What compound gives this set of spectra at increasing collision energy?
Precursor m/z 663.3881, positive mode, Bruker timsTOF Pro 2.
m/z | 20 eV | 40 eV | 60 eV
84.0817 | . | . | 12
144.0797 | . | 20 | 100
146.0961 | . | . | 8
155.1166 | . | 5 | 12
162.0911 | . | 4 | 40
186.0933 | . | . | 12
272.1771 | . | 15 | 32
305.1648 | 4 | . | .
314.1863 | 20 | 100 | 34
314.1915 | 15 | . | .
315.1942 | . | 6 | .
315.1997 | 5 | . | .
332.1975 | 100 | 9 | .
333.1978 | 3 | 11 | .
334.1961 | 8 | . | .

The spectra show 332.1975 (C18H26N3O3+) as the strongest signal at low energy, with 144.0797 (C10H10N+) taking its place at high energy.
{"adduct": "[2M+H]+", "fragments": "332.1975 C18H26N3O3+; 314.1863 C18H24N3O2+; 272.1771 C16H22N3O+; 186.0933 C12H12NO+; 162.0911 C10H12NO+; 155.1166 C8H15N2O+; 144.0797 C10H10N+; 84.0817 C5H10N+", "formula": "C18H25N3O3", "smiles": "CC(=O)NC1CCCN(C(=O)CN2CCc3ccc(CO)cc32)C1"}
